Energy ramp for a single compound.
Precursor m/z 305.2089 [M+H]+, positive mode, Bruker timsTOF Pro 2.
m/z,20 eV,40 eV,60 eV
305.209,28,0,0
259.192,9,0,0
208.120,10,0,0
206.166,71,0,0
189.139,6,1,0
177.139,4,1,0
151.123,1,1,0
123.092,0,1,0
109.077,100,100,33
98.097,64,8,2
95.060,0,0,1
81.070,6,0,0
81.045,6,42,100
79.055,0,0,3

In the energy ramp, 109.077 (C6H9N2+) starts as the base peak and 81.045 (C4H5N2+) ends as it.
1. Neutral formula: C15H24N6O
2. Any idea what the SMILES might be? c1cc(CNC2CCCCC2n2cc(CO)nn2)n(CC)n1
